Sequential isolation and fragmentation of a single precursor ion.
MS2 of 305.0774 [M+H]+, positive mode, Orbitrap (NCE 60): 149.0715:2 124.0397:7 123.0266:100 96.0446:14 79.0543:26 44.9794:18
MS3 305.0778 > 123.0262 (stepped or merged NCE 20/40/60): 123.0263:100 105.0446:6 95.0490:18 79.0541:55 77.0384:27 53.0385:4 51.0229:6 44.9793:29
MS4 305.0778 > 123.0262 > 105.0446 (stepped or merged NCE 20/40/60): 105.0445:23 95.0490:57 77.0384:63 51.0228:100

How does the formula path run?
C15H17N2OS2+ -(C8H10N2OS)-> C7H7S+
1. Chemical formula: C15H16N2OS2
2. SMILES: c1csc(C2CCN(C(=O)c3ccccn3)CCS2)c1
